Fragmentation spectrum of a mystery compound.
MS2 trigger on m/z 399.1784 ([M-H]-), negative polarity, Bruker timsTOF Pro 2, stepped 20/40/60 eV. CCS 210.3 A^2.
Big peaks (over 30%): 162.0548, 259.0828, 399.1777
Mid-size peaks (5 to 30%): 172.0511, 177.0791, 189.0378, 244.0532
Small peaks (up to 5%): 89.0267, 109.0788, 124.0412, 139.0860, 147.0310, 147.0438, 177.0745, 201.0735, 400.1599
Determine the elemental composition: C19H24N6O4. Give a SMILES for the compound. Cn1c(=O)n(C)c2nc(NC(=O)CCC(=O)N3CCN4C(=O)CCC4C3)ccc21.
